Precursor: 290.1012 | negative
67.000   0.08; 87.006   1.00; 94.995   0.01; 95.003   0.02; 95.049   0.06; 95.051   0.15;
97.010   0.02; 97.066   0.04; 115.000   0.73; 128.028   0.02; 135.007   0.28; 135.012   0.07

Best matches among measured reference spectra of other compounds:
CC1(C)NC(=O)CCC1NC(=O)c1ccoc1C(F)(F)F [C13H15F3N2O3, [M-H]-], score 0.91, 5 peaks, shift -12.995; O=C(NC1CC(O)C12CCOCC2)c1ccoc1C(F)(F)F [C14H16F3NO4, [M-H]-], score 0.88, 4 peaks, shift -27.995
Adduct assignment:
[M-H]-
Deduce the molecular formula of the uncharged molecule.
C13H16F3NO3
Parent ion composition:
C13H15F3NO3-
Structure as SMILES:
O=C(NCC1CCCCC1O)c1ccoc1C(F)(F)F
Which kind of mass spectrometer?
Bruker timsTOF Pro 2
Collision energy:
60 eV
CCS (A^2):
162.2
